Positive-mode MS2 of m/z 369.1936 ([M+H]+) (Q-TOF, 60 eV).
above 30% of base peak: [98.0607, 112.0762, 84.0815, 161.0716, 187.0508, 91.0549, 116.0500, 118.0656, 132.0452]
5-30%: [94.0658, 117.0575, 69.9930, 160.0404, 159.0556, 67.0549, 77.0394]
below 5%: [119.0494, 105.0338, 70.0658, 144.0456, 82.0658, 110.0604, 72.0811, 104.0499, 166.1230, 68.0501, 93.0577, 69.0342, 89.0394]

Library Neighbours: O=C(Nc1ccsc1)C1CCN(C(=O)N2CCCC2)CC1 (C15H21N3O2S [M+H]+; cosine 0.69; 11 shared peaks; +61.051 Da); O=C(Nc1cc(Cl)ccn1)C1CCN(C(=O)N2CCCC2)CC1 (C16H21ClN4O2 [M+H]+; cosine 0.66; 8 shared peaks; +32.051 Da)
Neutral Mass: 368.1848
Formula: C20H24N4O3
Diagnostic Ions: 84.0815 = tetrahydropyridinium (piperidine type)
Groups: amide, urea, benzene ring, piperidine, pyrrolidine
Smiles: O=C(Nc1nc(-c2ccccc2)co1)C1CCN(C(=O)N2CCCC2)CC1
Name: N-(4-phenyl-1,3-oxazol-2-yl)-1-(pyrrolidine-1-carbonyl)piperidine-4-carboxamide
